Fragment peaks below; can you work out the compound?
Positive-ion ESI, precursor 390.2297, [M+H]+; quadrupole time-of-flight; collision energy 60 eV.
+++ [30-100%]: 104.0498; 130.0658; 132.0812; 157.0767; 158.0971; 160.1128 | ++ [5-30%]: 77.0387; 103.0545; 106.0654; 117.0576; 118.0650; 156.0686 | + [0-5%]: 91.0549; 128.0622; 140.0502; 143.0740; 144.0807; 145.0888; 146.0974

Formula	C23H27N5O
Smiles	CN(C(=O)NCc1ccccc1-n1cccn1)C1CCCN(c2ccccc2)C1
